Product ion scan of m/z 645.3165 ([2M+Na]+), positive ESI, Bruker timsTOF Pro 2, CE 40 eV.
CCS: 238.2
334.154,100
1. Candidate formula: C18H21N3O2
2. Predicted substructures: methoxy, urea, benzene ring, pyridine, pyrrolidine
3. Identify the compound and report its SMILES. c1cccc(C2CCCN2C(=O)Nc2cc(C)cnc2OC)c1
4. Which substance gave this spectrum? N-(2-methoxy-5-methylpyridin-3-yl)-2-phenylpyrrolidine-1-carboxamide
